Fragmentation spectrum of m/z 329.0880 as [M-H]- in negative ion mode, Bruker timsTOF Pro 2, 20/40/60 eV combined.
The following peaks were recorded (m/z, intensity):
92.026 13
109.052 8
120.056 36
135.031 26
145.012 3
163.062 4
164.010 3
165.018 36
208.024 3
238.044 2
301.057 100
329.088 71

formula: C16H15FN4OS
smiles: c12c(F)cccc1sc(C(=O)NC1(c3nnc[nH]3)CCC1)c2C
name: 4-fluoro-3-methyl-N-[1-(4H-1,2,4-triazol-3-yl)cyclobutyl]-1-benzothiophene-2-carboxamide
